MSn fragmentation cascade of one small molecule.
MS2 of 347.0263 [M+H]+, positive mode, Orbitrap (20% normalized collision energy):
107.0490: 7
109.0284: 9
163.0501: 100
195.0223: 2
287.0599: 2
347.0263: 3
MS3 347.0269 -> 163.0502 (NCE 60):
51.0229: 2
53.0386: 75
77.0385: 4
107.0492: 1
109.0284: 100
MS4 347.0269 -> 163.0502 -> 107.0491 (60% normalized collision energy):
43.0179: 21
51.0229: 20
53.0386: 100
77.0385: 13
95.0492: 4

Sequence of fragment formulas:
C14H11N4O3S2+ -(C6H4N2OS2)-> C8H7N2O2+ -(CN2O)-> C7H7O+
Question: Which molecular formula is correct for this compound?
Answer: C14H10N4O3S2
Question: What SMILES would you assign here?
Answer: Cc1ccc(-c2nnc(CSc3nnc(-c4cccs4)o3)o2)o1
